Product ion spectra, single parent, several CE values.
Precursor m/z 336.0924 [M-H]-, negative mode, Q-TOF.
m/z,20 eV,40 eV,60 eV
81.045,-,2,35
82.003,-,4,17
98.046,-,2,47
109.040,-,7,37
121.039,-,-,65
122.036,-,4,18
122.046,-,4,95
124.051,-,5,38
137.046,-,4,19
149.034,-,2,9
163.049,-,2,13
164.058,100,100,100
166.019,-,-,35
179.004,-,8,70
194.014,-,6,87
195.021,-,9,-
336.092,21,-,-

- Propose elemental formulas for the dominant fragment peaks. 194.014 C6H4N5OS-, 179.004 C6H3N4OS-, 166.019 C5H4N5S-, 164.058 C6H6N5O-, 163.049 C6H5N5O-, 137.046 C5H5N4O-, 122.046 C4H4N5-
- What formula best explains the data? C17H15N5OS
- Top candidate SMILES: Nc1nn2c(=O)cc(CSCc3cccc4ccccc34)nc2[nH]1
